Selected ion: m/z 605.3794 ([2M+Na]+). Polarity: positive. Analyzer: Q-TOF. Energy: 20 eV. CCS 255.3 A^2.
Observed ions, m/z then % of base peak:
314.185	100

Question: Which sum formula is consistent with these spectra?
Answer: C16H25N3O2
Question: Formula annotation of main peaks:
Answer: 314.185 C16H25N3NaO2+
